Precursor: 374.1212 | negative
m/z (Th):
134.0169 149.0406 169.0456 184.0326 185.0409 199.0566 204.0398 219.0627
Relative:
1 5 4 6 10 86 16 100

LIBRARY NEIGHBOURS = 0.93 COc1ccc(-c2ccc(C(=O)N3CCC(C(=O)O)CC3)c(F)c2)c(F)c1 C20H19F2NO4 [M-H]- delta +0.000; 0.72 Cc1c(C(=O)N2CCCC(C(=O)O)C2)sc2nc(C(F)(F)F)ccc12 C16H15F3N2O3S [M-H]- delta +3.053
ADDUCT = [M-H]-
NEUTRAL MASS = 375.1282
CANDIDATE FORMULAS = C20H19F2NO4 (+0.7 ppm), C10H21Cl2F2N9 (+5.3 ppm), C14H22ClN5O5 (-6.6 ppm), C20H20ClF2N3 (-7.7 ppm); 95 CHNOPSFCl formulas within 10 ppm
FORMULA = C20H19F2NO4
NAME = 1-{2',3-difluoro-4'-methoxy-[1,1'-biphenyl]-4-carbonyl}piperidine-3-carboxylic acid
SMILES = COc1ccc(-c2ccc(C(=O)N3CCCC(C(=O)O)C3)c(F)c2)c(F)c1
INSTRUMENT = Bruker timsTOF Pro 2
COLLISION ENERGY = 40 eV
CCS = 197.7
